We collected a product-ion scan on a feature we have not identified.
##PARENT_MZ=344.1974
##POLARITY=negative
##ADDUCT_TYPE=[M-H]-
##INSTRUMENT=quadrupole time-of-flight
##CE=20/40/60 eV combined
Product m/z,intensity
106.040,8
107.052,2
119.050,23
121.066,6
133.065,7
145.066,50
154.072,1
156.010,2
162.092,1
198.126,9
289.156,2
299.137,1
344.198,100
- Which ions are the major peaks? 198.126 C9H16N3O2-; 145.066 C10H9O-; 133.065 C9H9O-; 121.066 C8H9O-; 119.050 C8H7O-
- what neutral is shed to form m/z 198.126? C10H10O
- Give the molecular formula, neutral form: C19H27N3O3
- Candidate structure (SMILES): CC(NC(=O)C1CCN(C(=O)N(C)C)CC1)C1COc2ccccc21
